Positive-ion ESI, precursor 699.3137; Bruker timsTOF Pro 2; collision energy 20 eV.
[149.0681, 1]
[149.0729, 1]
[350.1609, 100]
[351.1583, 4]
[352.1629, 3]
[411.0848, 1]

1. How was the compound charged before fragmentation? [2M+H]+
2. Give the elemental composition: C19H19N5O2
3. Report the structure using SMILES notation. NC(=O)Nc1ccc(CNC(=O)C(c2ccccc2)n2cccn2)cc1
